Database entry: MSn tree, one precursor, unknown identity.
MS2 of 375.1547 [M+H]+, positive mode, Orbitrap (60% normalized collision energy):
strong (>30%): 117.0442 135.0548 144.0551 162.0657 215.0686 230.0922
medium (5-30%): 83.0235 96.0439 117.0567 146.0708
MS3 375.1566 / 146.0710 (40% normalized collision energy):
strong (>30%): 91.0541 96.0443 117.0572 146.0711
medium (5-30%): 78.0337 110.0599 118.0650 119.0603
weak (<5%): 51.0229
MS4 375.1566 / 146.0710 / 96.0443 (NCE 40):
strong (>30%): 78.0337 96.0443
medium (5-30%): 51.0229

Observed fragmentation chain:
C20H19N6O2+, minus C12H11N3O2 gives C8H8N3+
1. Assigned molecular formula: C20H18N6O2
2. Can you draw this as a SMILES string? COc1cccc(-c2cc(NC(=O)c3cccc(-n4cccn4)n3)n(C)n2)c1
